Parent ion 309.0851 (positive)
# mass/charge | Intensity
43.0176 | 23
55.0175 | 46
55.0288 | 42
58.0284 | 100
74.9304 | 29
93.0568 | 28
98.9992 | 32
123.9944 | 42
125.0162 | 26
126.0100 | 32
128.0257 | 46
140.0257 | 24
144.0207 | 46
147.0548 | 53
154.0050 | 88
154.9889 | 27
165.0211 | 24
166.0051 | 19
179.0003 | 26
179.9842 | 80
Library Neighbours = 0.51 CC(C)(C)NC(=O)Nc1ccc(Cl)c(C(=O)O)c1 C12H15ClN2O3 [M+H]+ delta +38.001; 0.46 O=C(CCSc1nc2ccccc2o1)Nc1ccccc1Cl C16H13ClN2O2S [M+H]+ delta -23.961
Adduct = [M+H]+
Candidate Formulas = C8H11F3N8S (-0.4 ppm), C10H9FN8O3 (-1.1 ppm), C12H12F4N2O3 (-1.9 ppm), C12H13ClN6O2 (-3.3 ppm), C13H22ClO2PS (+3.8 ppm); 35 CHNOPSFCl formulas within 5 ppm
Formula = C12H13ClN6O2
Fragments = 179.9842 C8H3ClNO2+; 154.0050 C7H5ClNO+; 58.0284 C2H4NO+
Smiles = n1nncn1CCC(=O)Nc1ccc(Cl)c(C(=O)NC)c1
Instrument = Orbitrap ID-X
Collision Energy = NCE 60
